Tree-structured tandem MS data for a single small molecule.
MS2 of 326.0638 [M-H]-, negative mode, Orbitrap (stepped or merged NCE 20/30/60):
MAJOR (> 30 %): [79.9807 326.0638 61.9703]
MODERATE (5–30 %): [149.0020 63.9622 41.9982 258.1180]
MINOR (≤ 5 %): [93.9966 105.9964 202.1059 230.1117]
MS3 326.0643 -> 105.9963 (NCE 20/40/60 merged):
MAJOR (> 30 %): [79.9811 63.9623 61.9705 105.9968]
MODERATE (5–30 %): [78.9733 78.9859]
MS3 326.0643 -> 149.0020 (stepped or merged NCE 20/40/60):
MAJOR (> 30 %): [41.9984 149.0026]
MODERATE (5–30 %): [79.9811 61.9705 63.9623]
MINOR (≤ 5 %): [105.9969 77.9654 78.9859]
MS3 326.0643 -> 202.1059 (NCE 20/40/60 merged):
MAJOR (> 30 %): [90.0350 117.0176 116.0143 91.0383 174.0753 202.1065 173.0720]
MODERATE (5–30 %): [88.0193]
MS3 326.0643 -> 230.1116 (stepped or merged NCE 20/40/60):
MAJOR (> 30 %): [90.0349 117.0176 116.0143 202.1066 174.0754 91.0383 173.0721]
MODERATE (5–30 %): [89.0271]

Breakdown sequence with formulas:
C13H16N3O3S2- -(C11H12N2OS)-> C2H4NO2S-
C13H16N3O3S2- -(C10H11NS)-> C3H5N2O3S-
Question: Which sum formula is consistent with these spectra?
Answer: C13H17N3O3S2
Question: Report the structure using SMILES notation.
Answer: N(CCS(N)(=O)=O)C(=O)c1ccsc1-n1c(C)ccc1C
